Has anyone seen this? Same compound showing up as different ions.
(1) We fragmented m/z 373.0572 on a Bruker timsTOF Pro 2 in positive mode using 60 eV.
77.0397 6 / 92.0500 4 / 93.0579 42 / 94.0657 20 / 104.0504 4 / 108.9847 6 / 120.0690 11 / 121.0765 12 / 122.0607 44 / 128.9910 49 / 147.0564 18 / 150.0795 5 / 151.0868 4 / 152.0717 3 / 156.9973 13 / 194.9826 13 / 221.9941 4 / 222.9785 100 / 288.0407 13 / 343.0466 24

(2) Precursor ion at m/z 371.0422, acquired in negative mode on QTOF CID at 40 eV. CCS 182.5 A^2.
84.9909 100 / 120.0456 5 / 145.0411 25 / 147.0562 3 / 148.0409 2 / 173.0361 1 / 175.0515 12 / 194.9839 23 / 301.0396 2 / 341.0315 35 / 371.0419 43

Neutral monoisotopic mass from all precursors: 372.0499 from 373.0572 as [M+H]+, 372.0495 from 371.0422 as [M-H]-.
Question: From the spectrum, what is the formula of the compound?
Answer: C16H12ClF3N2O3
Question: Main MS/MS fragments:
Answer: from the [M+H]+ precursor, 343.0466 C15H11ClF3N2O2+, 222.9785 C8H3ClF3O2+, 194.9826 C7H3ClF3O+, 94.0657 C6H8N+, 93.0579 C6H7N+
Question: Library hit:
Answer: 3-chloro-N-{5H,7H,8H-pyrano[4,3-b]pyridin-3-yl}-4-(trifluoromethoxy)benzamide
Question: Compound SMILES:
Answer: O=C(Nc1cnc2c(c1)COCC2)c1ccc(OC(F)(F)F)c(Cl)c1
